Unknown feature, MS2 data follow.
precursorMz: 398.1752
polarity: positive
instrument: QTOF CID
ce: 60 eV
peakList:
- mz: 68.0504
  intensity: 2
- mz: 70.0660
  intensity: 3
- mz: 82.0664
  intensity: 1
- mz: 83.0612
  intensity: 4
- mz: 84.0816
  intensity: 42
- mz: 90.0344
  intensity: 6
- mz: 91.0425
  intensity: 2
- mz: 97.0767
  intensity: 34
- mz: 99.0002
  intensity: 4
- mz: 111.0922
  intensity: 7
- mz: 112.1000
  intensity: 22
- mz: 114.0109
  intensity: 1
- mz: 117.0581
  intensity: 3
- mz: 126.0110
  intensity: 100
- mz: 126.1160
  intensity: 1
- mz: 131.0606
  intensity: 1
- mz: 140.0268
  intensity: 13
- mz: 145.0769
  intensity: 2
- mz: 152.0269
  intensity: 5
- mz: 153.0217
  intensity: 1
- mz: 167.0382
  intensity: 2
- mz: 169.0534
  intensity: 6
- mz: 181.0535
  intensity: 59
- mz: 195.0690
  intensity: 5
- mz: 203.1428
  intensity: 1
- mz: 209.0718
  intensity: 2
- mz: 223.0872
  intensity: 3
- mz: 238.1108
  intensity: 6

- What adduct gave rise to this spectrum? [M+H]+
- Which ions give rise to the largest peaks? 181.0535 C9H10ClN2+; 126.0110 C6H5ClN+; 84.0816 C5H10N+
- formula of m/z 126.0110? C6H5ClN+
- What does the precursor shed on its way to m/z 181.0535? C12H15N3O
- What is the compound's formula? C21H24ClN5O
- Total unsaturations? 12
- Molecular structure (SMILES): Cc1ccc(-c2noc(C(C)N3CCN(Cc4ccncc4Cl)CC3)n2)cc1
